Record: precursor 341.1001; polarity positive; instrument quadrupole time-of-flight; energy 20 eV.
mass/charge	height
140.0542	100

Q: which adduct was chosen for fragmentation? [M+H]+
Chemical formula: C15H20N2O3S2
Enter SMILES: COc1ccc(C)cc1S(=O)(=O)NC(C)(C)c1nc(C)cs1
